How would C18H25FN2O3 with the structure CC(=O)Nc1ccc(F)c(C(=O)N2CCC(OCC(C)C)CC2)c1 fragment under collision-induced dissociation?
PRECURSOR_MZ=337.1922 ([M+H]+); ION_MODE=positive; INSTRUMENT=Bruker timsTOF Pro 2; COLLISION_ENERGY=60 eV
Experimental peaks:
```
83.0296	0.420
90.0342	0.068
110.0406	1.000
111.0244	0.252
138.0355	0.310
139.0196	0.100
152.0515	0.212
180.0462	0.670
```
